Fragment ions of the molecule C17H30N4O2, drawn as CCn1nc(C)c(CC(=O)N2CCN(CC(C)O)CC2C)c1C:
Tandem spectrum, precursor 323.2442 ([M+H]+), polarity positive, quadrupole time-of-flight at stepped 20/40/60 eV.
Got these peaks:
323.245 95 C17H31N4O2+
165.102 5 C9H13N2O+
159.150 25 C8H19N2O+
141.139 8 C8H17N2+
137.108 100 C8H13N2+
126.116 3 C7H14N2+
109.077 58 C6H9N2+
98.097 3 C6H12N+
97.076 2 C5H9N2+
84.081 2 C5H10N+
68.050 4 C4H6N+
CCS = 179.6
